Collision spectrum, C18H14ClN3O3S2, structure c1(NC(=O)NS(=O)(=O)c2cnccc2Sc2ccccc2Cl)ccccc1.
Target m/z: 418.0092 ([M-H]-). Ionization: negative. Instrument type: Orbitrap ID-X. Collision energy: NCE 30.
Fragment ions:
STRONG (over 30%) | 262.9955 [C11H7N2O2S2-]
MEDIUM (5 to 30%) | 199.0333; 298.9724 [C11H8ClN2O2S2-]
WEAK (up to 5%) | 172.9613
